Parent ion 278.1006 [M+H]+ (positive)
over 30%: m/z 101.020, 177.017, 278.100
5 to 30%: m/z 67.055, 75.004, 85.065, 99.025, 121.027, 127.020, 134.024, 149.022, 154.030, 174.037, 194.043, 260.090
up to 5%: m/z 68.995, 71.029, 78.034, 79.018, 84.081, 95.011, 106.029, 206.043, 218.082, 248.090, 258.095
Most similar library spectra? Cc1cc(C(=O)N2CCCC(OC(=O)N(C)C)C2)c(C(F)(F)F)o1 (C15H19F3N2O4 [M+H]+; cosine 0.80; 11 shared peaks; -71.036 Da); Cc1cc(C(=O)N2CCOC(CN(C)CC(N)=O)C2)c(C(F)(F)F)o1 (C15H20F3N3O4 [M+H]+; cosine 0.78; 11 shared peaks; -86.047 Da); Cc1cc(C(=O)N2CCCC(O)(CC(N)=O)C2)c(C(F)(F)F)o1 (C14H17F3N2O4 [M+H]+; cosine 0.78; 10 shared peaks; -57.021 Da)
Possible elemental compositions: C15H16FNOS (-1.2 ppm), C12H14F3NO3 (+2.7 ppm), C6H15F3N5O2P (+6.4 ppm), C6H17ClFN5O4 (-7.2 ppm), C10H14ClF2N5 (+9.9 ppm); 24 CHNOPSFCl formulas within 10 ppm
Provide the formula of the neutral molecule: C12H14F3NO3
Any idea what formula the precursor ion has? C12H15F3NO3+
Q: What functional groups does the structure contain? amide; furan; trifluoromethyl
Structure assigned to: 5-methyl-N-[(oxolan-2-yl)methyl]-2-(trifluoromethyl)furan-3-carboxamide
Annotated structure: Cc1cc(C(=O)NCC2CCCO2)c(C(F)(F)F)o1
Which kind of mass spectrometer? Bruker timsTOF Pro 2
CE: stepped 20/40/60 eV
CCS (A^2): 155.3
